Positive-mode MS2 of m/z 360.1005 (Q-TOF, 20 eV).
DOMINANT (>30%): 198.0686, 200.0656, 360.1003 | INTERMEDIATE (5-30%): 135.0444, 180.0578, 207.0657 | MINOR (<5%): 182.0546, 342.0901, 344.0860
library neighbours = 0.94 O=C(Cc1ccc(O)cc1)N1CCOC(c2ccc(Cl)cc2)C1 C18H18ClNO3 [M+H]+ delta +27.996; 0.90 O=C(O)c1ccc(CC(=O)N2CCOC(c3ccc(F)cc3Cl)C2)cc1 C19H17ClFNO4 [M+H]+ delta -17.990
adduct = [M+H]+
neutral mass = 359.0924
candidate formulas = C20H14ClN5 (-1.5 ppm), C19H18ClNO4 (+2.2 ppm), C23H12F3N (+2.9 ppm), C12H15ClFN7O3 (+6.5 ppm); 107 CHNOPSFCl formulas within 10 ppm
formula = C19H18ClNO4
fragments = 342.0901 C19H17ClNO3+, 207.0657 C11H11O4+, 198.0686 C10H13ClNO+, 180.0578 C10H11ClN+, 135.0444 C8H7O2+
groups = carboxylic acid, amide, benzene ring, morpholine, aryl chloride
smiles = O=C(Cc1ccc(C(=O)O)cc1)N1CCOC(c2cccc(Cl)c2)C1
